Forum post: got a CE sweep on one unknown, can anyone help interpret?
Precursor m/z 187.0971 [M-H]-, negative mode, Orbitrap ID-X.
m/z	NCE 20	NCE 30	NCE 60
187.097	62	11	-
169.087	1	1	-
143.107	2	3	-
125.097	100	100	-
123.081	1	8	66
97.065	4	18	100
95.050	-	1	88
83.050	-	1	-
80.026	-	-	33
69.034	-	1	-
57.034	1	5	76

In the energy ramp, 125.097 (C8H13O-) starts as the base peak and 97.065 (C6H9O-) ends as it.
fragments: 125.097 C8H13O-; 123.081 C8H11O-; 97.065 C6H9O-; 95.050 C6H7O-; 57.034 C3H5O-
formula: C9H16O4
smiles: O=C(O)CCCCCCCC(=O)O
name: azelaic acid
reported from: Homo sapiens, Fritillaria monantha, Fritillaria hupehensis
